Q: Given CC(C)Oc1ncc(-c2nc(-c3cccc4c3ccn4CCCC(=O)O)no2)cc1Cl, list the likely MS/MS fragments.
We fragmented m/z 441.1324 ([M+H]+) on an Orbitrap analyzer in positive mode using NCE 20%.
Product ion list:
   mass/charge          Abund          label
      155.9846          100.0
      198.0317           75.4
      226.0977            9.3     C13H12N3O+
